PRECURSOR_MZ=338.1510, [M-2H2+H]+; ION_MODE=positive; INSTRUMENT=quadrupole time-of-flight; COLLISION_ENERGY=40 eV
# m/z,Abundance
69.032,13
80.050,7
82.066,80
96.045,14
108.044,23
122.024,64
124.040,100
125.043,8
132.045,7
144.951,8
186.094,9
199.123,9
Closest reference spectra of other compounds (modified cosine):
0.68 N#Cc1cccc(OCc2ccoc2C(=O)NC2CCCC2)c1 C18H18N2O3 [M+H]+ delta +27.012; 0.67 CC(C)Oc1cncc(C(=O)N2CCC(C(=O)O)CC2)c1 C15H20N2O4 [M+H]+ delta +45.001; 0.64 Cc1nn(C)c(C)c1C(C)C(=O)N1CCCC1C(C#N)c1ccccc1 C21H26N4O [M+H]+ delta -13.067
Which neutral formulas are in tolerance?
C16H30ClF2NS (-1.6 ppm), C19H23N3O3 (+3.2 ppm), C16H27ClF3NO (+5.0 ppm), C13H24N7O2P (+6.2 ppm), C19H26ClF2N (+8.3 ppm); 40 CHNOPSFCl formulas within 10 ppm
Which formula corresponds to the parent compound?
C19H23N3O3
Identify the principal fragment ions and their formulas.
124.040 C6H6NO2+, 122.024 C6H4NO2+, 82.066 C5H8N+
Assigned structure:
C1CC(=O)NC(=O)N1CC(=O)NC1C2CCC1Cc1ccccc1C2
